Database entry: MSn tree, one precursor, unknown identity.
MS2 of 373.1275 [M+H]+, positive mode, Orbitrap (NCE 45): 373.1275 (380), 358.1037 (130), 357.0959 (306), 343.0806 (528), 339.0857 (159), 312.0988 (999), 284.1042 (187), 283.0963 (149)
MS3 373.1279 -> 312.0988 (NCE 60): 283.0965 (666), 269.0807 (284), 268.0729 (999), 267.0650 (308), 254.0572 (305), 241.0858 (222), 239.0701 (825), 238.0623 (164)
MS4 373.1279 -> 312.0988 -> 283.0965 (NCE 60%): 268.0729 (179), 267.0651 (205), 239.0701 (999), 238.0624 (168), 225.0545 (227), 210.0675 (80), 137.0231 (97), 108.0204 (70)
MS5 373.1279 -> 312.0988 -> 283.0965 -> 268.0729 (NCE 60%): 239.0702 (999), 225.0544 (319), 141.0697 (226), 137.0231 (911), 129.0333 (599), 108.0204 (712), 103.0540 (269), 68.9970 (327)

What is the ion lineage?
C20H21O7+ -(C2H5O2)-> C18H16O5+ -(CHO)-> C17H15O4+ -(CH3)-> C16H12O4+
Formula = C20H20O7
Class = Phenylpropanoids and polyketides / Flavonoids
Np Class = Shikimates and Phenylpropanoids > Flavonoids > Flavones
Smiles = O(C)c1cc(-c2cc(=O)c3c(OC)cc(OC)cc3o2)cc(OC)c1OC
Name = 5,7,3',4',5'-Pentamethoxyflavone
Reported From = Neoraputia paraensis, Murraya paniculata, Neoraputia magnifica and 1 more
